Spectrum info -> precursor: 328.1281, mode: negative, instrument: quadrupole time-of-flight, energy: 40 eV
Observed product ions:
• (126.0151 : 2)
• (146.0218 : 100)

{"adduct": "[M-H]-", "neutral_mass": "329.1351", "formula": "C15H18F3N3O2", "precursor_ion": "C15H17F3N3O2-", "smiles": "CC(C)(C)N1CC(NC(=O)c2ccncc2C(F)(F)F)CC1=O"}
